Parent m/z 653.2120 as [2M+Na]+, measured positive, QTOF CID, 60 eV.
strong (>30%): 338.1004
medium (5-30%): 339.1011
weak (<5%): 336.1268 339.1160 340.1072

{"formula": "C17H17NO5", "fragments": "338.1004 C17H17NNaO5+"}
